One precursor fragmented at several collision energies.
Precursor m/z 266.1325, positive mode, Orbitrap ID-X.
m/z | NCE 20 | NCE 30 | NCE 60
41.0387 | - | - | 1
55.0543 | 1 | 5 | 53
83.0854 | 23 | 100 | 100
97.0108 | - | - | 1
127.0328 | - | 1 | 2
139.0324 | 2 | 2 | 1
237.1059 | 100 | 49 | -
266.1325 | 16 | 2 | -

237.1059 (C12H17N2OS+) rules the low-energy spectrum, and 83.0854 (C6H11+) rules the high-energy one.
Question: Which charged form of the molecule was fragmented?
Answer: [M+H]+
Question: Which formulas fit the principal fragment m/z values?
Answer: 237.1059 C12H17N2OS+, 83.0854 C6H11+, 55.0543 C4H7+
Question: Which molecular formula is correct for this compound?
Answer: C13H19N3OS
Question: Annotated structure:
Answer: CC1(C(=O)Nc2nc3c(s2)CNCC3)CCCC1
